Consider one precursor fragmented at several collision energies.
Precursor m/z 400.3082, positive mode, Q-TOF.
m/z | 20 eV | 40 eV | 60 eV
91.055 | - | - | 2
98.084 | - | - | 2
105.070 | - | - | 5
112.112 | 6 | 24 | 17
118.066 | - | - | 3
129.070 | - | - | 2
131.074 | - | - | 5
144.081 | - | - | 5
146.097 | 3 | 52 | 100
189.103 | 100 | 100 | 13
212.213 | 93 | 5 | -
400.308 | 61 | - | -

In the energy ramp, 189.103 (C11H13N2O+) starts as the base peak and 146.097 (C10H12N+) ends as it.
1. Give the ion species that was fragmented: [M+H]+
2. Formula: C23H37N5O
3. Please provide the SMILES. CN1CCN(CC2(C)CCN(C(=O)NCc3ccc4c(n3)CCCC4)CC2)CC1
